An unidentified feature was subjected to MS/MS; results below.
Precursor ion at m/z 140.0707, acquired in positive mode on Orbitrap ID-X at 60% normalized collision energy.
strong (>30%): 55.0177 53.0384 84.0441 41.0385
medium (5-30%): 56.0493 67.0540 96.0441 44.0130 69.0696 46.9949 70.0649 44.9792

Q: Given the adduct [M+H]+, what is the neutral mass? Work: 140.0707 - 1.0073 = 139.0634 Da.
One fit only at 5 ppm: C7H9NO2 (error +0.7 ppm, ring plus double bond equivalents 4).
So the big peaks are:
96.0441 C5H6NO+, loss of C2H4O
84.0441 C4H6NO+, loss of C3H4O
67.0540 C5H7+, loss of C2H3NO2
56.0493 C3H6N+, loss of C4H4O2
55.0177 C3H3O+, loss of C4H7NO
53.0384 C4H5+, loss of C3H5NO2
41.0385 C3H5+, loss of C4H5NO2
The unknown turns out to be Rolziracetam; its formula is C7H9NO2 and its SMILES is O=C1CCC2CCC(=O)N12.
Name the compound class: Pyrrolizidinones
